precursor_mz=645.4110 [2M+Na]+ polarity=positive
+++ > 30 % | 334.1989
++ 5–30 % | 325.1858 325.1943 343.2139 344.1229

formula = C17H29NO4
instrument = Bruker timsTOF Pro 2
collision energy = 20 eV
ccs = 260.9
